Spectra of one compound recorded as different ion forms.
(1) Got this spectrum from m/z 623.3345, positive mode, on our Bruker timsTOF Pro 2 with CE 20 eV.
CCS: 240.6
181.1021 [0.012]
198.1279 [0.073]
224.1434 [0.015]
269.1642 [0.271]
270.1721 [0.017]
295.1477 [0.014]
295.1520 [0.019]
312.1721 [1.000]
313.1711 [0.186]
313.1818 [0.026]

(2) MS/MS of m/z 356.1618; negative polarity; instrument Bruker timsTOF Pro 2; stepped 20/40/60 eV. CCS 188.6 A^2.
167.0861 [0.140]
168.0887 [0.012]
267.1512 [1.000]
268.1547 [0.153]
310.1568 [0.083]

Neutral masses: 311.1636 from 623.3345 as [2M+H]+; 311.1636 from 356.1618 as [M+HCOO]-.
Question: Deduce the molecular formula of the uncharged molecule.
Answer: C18H21N3O2
Question: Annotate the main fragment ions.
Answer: from the [2M+H]+ precursor, 312.1721 C18H22N3O2+; 269.1642 C17H21N2O+; 198.1279 C14H16N+
Question: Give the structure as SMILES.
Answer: c1c(C)cccc1-c1cccc(CNC(=O)C(C)NC(N)=O)c1
